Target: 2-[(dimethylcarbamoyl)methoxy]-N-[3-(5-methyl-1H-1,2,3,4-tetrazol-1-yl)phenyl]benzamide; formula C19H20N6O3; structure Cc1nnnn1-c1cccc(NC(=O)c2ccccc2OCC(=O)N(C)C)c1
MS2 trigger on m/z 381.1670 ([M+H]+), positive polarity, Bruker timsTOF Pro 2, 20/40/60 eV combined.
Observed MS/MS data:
mz 335.1513 intens 3
mz 239.0827 intens 3
mz 206.0826 intens 100 C11H12NO3+
mz 178.0874 intens 34 C10H12NO2+
mz 135.0452 intens 10 C8H7O2+
mz 86.0606 intens 9 C4H8NO+
CCS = 199.3
